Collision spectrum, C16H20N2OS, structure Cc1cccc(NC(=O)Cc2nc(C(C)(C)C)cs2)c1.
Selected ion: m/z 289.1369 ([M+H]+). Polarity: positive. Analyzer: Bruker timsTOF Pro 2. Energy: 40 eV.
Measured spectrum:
{154.069, 1000}
{113.043, 237}
{182.065, 143}
{108.082, 115}
{99.027, 97}
{134.061, 89}
{93.071, 57}
{127.059, 52}
{139.046, 44}
{91.055, 35}
{121.090, 27}
{106.066, 24}
Collision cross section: 174.0
